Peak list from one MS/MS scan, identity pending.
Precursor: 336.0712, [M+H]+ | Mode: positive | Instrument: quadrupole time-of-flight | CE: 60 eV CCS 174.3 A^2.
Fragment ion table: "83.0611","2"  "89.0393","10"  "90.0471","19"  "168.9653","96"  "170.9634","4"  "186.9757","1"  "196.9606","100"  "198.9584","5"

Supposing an [M+H]+ ion, M works out to 336.0712 - 1.0073 = 335.0639 Da.
Elemental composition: C15H18BrN3O, +1.8 ppm, RDBE 8.
Fragment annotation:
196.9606 C8H6BrO+, loss of C7H13N3
168.9653 C7H6Br+, loss of C8H13N3O
90.0471 C7H6+, loss of C8H13BrN3O
89.0393 C7H5+, loss of C8H14BrN3O
Spectrum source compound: Cc1cc(C(=O)NCCCn2ccnc2C)ccc1Br, C15H18BrN3O.
